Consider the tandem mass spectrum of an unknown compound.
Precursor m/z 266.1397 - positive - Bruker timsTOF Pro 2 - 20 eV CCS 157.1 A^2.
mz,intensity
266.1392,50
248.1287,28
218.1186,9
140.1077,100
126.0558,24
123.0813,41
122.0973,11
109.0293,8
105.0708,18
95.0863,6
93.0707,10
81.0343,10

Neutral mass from [M+H]+: 266.1397 - 1.0073 = 265.1324 Da.
Considering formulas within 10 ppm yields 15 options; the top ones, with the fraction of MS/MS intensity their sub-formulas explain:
C14H19NO4 +3.8 ppm, 100%
C12H21F2NOS +4.6 ppm, 78%
C8H20N5O3P +7.7 ppm, 90%
C9H17F2N5O2 -9.8 ppm, 80%
In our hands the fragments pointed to C14H19NO4: +3.8 ppm, RDBE 6.
Annotated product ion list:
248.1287 C14H18NO3+, loss of water (H2O)
140.1077 C8H14NO+, loss of C6H6O3
126.0558 C6H8NO2+, loss of C8H12O2
123.0813 C8H11O+, loss of C6H9NO3
122.0973 C8H12N+, loss of C6H8O4
105.0708 C8H9+, loss of C6H11NO4
93.0707 C7H9+, loss of C7H11NO4
Formula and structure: C14H19NO4; O=C(Cc1ccoc1)NC1CC(O)C12CCOCC2
